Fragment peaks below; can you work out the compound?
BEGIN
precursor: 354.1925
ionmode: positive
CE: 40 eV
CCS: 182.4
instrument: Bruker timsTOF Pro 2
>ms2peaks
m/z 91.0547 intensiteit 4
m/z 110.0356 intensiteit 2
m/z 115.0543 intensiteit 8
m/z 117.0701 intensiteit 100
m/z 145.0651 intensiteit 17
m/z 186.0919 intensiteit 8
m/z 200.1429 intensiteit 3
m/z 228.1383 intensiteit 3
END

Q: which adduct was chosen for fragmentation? [M+H]+. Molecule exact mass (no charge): 353.1852. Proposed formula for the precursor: C19H24N5O2+. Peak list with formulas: 186.0919 C12H12NO+, 145.0651 C10H9O+, 117.0701 C9H9+, 115.0543 C9H7+, 91.0547 C7H7+. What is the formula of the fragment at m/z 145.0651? C10H9O+. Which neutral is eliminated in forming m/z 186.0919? C7H12N4O. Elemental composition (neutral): C19H23N5O2. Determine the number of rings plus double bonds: 11. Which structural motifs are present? amide; benzene ring; piperidine; imidazole. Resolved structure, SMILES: NC(=O)c1ncn(C2CCN(C(=O)C3(c4ccccc4)CC3)CC2)c1N.
